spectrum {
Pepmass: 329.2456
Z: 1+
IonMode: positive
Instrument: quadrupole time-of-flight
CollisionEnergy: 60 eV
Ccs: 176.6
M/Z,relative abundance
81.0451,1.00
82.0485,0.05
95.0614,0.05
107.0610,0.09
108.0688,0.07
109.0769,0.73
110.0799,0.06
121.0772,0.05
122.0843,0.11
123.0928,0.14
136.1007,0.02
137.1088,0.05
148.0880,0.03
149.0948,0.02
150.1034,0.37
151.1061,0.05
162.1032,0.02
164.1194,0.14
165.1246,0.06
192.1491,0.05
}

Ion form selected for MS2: [M+H]+
Formula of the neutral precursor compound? C18H28N6
Annotate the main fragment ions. 164.1194 C9H14N3+, 150.1034 C8H12N3+, 123.0928 C7H11N2+, 109.0769 C6H9N2+, 81.0451 C4H5N2+
SMILES: CCn1cc(CN2CCCN(c3ccnc(C(C)C)n3)CC2)cn1
